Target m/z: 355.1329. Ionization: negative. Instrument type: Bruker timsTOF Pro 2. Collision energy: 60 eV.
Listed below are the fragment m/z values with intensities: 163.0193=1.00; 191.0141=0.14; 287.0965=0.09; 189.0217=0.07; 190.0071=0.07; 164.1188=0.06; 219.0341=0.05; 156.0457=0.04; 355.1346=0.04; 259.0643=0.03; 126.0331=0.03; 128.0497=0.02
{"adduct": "[M-H]-", "formula": "C19H21ClN4O", "smiles": "Cc1[nH]c2ccc(Cl)cc2c1C(=O)N1CCC(Cn2cccn2)CC1"}
